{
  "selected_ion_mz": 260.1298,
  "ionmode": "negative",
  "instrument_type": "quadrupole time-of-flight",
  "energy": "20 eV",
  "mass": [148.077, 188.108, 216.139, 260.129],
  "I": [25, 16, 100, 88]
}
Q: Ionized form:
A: [M-H]-
Q: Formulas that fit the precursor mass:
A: C8H19N7OS (-0.4 ppm), C15H19NO3 (+2.2 ppm), C10H20ClN5O (+5.5 ppm), C13H16FN5 (-7.3 ppm); 9 CHNOPSFCl formulas within 10 ppm
Q: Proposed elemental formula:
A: C15H19NO3
Q: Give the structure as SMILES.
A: CC1(NC(=O)CCc2ccc(C(=O)O)cc2)CCC1
